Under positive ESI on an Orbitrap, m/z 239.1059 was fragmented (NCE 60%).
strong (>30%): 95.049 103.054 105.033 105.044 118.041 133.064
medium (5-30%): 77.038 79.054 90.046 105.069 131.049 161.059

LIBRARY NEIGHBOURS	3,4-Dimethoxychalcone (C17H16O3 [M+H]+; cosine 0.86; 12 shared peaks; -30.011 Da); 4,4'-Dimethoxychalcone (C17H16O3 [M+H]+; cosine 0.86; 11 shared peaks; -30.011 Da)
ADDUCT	[M+H]+
FORMULA	C16H14O2
DIAGNOSTIC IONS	105.033 = benzoyl, 77.038 = phenyl
RDBE	10
CLASS	Phenylpropanoids and polyketides / Linear 1,3-diarylpropanoids
NP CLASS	Shikimates and Phenylpropanoids > Flavonoids > Chalcones
NAME	4-Methoxychalcone
SMILES	COc1ccc(C=CC(=O)c2ccccc2)cc1
REPORTED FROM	Ficus lyrata
